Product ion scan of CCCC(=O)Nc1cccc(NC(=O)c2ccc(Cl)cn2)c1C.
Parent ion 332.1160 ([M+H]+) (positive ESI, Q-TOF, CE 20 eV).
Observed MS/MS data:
<mz>111.9951 139.9900 175.1234 244.0639 262.0746 314.1059 332.1165</mz>
<intensity>0.035 0.094 0.130 0.157 1.000 0.257 0.287</intensity>
<ann>"C5H3ClN+" "C6H3ClNO+" "C11H15N2+" "C13H11ClN3+" "C13H13ClN3O+" "C17H17ClN3O+" "C17H19ClN3O2+"</ann>
CCS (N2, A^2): 174.5
